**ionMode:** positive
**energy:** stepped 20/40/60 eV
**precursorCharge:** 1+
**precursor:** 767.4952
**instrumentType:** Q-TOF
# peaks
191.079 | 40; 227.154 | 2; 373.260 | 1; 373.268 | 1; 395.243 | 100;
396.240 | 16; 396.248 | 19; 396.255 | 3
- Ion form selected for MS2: [2M+Na]+
- Which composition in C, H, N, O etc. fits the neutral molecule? C21H32N4O2
- Major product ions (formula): 395.243 C21H32N4NaO2+, 191.079 C8H12N2NaO2+
- Substructures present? amide; tertiary amine; urea; benzene ring; piperidine
- Structural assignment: C1CC(NC(=O)NC2CCN(C(C)c3ccccc3)CC2)C(C(=O)NC)C1
